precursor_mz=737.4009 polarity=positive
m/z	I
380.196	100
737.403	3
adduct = [2M+Na]+
neutral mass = 357.2052
formula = C20H27N3O3
rdbe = 9
instrument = Bruker timsTOF Pro 2
collision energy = 20 eV
ccs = 269.4
